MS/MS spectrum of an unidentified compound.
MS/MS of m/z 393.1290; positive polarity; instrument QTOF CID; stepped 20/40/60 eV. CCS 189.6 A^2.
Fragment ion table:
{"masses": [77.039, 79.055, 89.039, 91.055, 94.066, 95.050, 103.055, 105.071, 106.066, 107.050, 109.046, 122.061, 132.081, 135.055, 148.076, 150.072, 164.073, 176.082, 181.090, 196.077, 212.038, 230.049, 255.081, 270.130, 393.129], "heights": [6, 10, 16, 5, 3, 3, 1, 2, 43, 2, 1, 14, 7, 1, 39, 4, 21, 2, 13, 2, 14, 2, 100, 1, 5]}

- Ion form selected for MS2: [M+H]+
- Formula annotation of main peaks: 150.072 C9H9FN+; 148.076 C9H10NO+; 132.081 C9H10N+
- Assign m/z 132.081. C9H10N+
- Product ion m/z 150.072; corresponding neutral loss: C10H13NO4S
- What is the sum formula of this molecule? C19H21FN2O4S
- rdbe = 10
- Groups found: amide, sulfonamide, benzene ring, morpholine, aryl fluoride
- Structure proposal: CC(=O)NCc1ccc(S(=O)(=O)N2CCOCC2c2cccc(F)c2)cc1
